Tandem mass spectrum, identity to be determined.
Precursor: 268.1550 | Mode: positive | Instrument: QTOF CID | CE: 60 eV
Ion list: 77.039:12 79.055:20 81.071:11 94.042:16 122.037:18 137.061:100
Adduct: [M+H]+
Neutral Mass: 267.1471
Formula: C14H21NO4
Smiles: CCc1cc(C)c(C(=O)N(CC)CC(C)C(=O)O)o1
